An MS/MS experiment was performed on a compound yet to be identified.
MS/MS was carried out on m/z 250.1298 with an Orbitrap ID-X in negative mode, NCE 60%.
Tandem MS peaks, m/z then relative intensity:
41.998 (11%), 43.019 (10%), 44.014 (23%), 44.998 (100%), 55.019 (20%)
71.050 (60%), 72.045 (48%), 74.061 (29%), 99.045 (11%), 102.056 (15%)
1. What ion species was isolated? [M+HCOO]-
2. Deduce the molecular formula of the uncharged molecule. C9H19NO4
3. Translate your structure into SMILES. CC(C)(CO)C(O)C(=O)NCCCO
